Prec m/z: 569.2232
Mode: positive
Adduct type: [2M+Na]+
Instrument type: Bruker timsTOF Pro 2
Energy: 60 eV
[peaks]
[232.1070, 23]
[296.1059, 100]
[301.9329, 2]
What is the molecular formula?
C16H16FNO2
Formula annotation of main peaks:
296.1059 C16H16FNNaO2+
What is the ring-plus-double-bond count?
9
Propose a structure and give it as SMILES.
COCc1cccc(NC(=O)Cc2cccc(F)c2)c1
